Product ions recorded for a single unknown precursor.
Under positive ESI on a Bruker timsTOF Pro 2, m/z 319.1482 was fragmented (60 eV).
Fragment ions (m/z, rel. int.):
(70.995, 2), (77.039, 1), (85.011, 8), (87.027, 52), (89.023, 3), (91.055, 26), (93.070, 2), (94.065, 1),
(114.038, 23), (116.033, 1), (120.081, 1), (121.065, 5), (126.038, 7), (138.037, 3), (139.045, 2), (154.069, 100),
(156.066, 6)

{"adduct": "[M+H]+", "neutral_mass": "318.1402", "formula": "C17H22N2O2S", "smiles": "COc1ccccc1CC(=O)NC(C)(C)c1nc(C)c(C)s1"}
